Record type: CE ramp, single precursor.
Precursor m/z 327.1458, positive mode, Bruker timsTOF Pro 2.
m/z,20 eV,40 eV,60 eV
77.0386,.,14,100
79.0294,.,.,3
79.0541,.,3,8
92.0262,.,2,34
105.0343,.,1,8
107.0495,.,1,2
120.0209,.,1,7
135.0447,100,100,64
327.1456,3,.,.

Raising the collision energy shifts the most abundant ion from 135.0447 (C8H7O2+) to 77.0386 (C6H5+).
Question: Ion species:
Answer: [M+H]+
Question: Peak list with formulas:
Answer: 135.0447 C8H7O2+, 92.0262 C4H2N3+, 77.0386 C6H5+
Question: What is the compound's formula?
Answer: C17H18N4O3
Question: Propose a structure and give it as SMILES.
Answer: COc1ccccc1C(=O)N1CCN(C(=O)c2cnccn2)CC1
Question: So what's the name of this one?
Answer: 2-[4-(2-methoxybenzoyl)piperazine-1-carbonyl]pyrazine
